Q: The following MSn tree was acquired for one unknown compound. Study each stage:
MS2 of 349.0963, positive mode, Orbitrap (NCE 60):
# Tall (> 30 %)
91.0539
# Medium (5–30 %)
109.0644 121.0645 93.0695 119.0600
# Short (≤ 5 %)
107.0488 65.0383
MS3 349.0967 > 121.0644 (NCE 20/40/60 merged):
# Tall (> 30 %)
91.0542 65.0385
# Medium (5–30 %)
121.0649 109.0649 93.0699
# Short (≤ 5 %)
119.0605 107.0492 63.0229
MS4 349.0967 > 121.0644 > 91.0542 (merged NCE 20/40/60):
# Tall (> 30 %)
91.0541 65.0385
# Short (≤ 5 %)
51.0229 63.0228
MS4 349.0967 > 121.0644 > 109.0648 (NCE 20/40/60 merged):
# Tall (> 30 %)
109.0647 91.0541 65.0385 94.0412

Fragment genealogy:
C15H17N4O4S+ -(C7H8N4O3S)-> C8H9O+ -(CH2O)-> C7H7+
C15H17N4O4S+ -(C7H8N4O3S)-> C8H9O+ -(C)-> C7H9O+
Which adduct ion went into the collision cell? [M+H]+. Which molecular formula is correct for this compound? C15H16N4O4S. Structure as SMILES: c1cccc(OC)c1Cn1cnc2c(c(S(C)(=O)=O)nn2C)c1=O.
